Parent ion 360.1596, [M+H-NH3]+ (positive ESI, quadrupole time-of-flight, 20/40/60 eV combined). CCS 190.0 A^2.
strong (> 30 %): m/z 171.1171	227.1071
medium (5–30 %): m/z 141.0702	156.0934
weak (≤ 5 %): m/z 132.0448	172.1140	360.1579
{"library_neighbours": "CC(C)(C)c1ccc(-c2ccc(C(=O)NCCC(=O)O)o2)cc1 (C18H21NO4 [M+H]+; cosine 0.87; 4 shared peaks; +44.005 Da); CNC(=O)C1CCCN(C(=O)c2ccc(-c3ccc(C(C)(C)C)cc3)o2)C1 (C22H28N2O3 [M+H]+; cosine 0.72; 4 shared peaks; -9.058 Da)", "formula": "C23H24N2O3", "groups": "amide, benzene ring, furan", "smiles": "CC(C)(C)c1ccc(-c2ccc(C(=O)Nc3ccccc3CC(N)=O)o2)cc1"}
